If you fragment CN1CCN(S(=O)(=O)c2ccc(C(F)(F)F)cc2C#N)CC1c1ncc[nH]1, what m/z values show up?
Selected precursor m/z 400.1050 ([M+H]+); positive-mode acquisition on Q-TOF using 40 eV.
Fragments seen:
strong (>30%): 69.0448 [C3H5N2+] 97.0762 [C5H9N2+]
medium (5-30%): 225.0647 227.0795 251.0797 268.1057 332.0680 [C13H13F3N3O2S+]
weak (<5%): 82.0521 [C4H6N2+] 122.0718 [C6H8N3+] 253.0817 334.0647
